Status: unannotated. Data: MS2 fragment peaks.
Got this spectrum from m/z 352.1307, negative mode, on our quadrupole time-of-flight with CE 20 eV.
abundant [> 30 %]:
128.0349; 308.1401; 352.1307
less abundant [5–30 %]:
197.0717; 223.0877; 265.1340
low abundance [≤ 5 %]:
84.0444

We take [M-H]-, so the intact neutral weighs 352.1307 + 1.0073 = 353.1380 Da.
My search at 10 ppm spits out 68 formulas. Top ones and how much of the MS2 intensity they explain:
C19H19N3O4 +1.2 ppm, 100%
C11H23N5O6S +3.0 ppm, 100%
C17H24NO5P -3.5 ppm, 100%
C13H20N7O3P +4.1 ppm, 100%
Coverage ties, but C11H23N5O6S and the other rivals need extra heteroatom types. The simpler C19H19N3O4 is right (+1.2 ppm; RDBE 12).
Assigned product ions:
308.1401 C18H18N3O2-, loss of carbon dioxide (CO2)
223.0877 C14H11N2O-, loss of C5H7NO3
197.0717 C12H9N2O-, loss of C7H9NO3
128.0349 C5H6NO3-, loss of C14H12N2O
Assigned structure CC(NC(=O)C1(C(=O)O)CC1)c1ccc(NC(=O)c2ccncc2)cc1; molecular formula C19H19N3O4.
